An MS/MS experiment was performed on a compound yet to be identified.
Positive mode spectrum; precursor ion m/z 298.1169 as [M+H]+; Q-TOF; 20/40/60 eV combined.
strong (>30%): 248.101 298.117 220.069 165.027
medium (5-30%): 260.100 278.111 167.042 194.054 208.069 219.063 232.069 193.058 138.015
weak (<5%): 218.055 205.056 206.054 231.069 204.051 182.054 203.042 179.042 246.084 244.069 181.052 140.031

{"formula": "C14H14F3N3O", "smiles": "OCC1(F)CCCN(c2cnc3cc(F)c(F)cc3n2)C1"}
